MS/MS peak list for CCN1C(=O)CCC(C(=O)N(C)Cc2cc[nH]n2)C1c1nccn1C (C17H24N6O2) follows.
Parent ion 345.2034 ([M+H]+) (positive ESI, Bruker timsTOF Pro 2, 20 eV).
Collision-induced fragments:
idx,Mass,Abundance
1,138.1033,10
2,152.0713,8
3,163.0878,3
4,189.0667,4
5,204.1254,6
6,206.1301,4
7,208.1452,7
8,234.1242,96
9,263.1515,3
10,300.1462,28
11,345.2041,100
CCS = 177.8
